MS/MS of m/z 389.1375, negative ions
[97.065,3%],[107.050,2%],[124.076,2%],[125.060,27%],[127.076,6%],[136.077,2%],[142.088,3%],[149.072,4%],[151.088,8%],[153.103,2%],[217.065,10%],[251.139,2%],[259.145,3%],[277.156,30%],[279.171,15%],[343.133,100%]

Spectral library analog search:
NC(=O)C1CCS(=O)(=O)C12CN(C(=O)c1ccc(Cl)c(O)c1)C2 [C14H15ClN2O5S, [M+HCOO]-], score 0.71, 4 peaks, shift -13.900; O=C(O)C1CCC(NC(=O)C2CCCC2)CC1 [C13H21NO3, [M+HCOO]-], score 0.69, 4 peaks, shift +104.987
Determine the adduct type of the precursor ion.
[M+HCOO]-
Neutral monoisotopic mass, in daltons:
344.1406
Q: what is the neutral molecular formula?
C15H24N2O5S
Identify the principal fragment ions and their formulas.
343.133 C15H23N2O5S-, 279.171 C15H23N2O3-, 277.156 C15H21N2O3-, 217.065 C8H13N2O3S-, 125.060 C7H9O2-
What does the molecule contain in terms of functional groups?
amide, sulfone, alcohol
Assigned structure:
CNC(=O)C1CCS(=O)(=O)C12CN(C(=O)C1(O)CC(C)(C)C1)C2
Instrument:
Bruker timsTOF Pro 2
Collision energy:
stepped 20/40/60 eV
Collision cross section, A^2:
186.8
